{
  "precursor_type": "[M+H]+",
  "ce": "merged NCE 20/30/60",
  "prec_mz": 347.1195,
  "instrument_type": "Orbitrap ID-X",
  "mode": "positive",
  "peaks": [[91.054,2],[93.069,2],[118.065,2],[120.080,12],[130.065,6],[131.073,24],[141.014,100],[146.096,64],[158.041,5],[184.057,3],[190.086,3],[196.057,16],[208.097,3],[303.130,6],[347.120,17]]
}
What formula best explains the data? C18H16F2N2O3. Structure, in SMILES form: Cc1ccc(N2CC(CNC(=O)c3c(F)cccc3F)OC2=O)cc1.
